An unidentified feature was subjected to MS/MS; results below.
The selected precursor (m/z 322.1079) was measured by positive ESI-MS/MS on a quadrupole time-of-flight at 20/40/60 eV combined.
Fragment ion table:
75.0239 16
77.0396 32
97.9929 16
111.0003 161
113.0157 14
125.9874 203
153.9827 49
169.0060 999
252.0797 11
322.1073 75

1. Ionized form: [M+H]+
2. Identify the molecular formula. C14H16ClN5O2
3. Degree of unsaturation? 9
4. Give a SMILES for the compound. COc1ccc(Cl)cc1C(=O)N1CCCC(c2nnn[nH]2)C1
